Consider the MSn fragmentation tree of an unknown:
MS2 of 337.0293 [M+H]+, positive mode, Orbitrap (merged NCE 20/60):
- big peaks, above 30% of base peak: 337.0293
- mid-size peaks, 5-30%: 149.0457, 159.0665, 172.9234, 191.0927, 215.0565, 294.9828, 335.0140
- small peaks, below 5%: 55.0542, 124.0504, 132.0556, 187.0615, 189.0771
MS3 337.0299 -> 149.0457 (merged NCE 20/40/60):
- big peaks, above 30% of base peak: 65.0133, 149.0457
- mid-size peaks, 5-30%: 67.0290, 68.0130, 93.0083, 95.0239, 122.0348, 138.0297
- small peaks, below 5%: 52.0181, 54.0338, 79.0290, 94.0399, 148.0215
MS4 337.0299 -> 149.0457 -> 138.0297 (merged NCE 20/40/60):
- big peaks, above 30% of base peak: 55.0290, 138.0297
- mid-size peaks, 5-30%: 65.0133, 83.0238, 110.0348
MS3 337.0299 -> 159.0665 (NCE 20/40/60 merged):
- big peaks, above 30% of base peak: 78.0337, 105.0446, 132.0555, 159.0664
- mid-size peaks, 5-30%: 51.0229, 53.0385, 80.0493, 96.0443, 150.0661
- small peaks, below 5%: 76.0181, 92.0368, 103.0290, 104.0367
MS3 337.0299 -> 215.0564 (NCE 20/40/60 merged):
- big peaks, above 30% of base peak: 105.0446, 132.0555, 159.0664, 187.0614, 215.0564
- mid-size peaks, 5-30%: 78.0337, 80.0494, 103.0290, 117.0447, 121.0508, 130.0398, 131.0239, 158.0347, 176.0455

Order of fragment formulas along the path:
C13H14BrN4O2+ -(C7H9BrO)-> C6H5N4O+
C13H14BrN4O2+ -(C5H7BrO2)-> C8H7N4+
C13H14BrN4O2+ -(C3H7Br)-> C10H7N4O2+
Determine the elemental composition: C13H13BrN4O2. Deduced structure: O=C(Nc1cnc(N2CCCC2)nc1)c1ccc(Br)o1.
